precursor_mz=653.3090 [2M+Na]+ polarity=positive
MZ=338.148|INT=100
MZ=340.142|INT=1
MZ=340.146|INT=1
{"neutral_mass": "315.1583", "formula": "C17H21N3O3", "fragments": "338.148 C17H21N3NaO3+", "instrument": "Bruker timsTOF Pro 2", "collision_energy": "stepped 20/40/60 eV", "ccs": "235.1"}
